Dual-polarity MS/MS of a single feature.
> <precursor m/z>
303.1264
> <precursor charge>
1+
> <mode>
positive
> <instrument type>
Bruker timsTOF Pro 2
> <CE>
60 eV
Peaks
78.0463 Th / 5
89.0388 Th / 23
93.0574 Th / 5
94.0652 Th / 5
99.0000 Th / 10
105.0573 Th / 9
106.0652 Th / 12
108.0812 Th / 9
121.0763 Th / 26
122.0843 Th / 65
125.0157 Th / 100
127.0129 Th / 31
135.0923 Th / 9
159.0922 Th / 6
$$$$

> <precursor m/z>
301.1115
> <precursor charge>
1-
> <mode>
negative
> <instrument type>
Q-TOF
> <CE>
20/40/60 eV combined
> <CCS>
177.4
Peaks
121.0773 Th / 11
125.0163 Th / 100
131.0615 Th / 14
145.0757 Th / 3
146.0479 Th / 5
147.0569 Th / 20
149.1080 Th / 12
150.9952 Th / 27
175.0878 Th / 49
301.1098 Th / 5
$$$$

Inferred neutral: 302.1191 from 303.1264 as [M+H]+; 302.1188 from 301.1115 as [M-H]-
Formula: C17H19ClN2O
Fragments: from the [M+H]+ precursor, 125.0157 C7H6Cl+, 122.0843 C7H10N2+, 121.0763 C7H9N2+, 106.0652 C7H8N+, 89.0388 C7H5+
Smiles: CCNc1cc(C)ccc1NC(=O)Cc1ccc(Cl)cc1
